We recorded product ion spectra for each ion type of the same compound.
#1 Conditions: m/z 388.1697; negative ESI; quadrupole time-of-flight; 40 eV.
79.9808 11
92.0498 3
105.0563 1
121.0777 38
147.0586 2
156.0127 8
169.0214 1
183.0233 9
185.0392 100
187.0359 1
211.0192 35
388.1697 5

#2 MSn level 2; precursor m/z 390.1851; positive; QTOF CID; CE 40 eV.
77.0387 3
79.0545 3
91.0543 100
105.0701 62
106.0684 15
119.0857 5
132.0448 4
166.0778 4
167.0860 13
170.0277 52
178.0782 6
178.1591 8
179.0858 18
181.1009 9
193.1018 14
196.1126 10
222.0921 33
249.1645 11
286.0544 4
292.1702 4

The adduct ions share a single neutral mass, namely 389.1770 from 388.1697 as [M-H]-, 389.1778 from 390.1851 as [M+H]+.
- Give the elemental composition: C20H27N3O3S
- Which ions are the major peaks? from the [M+H]+ precursor, 178.1591 C12H20N+, 170.0277 C7H8NO2S+, 119.0857 C9H11+, 105.0701 C8H9+, 91.0543 C7H7+
- Molecular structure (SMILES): CC(C)C(CNC(=O)NCc1cccc(S(N)(=O)=O)c1)Cc1ccccc1
- What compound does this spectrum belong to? 1-(2-benzyl-3-methylbutyl)-3-[(3-sulfamoylphenyl)methyl]urea
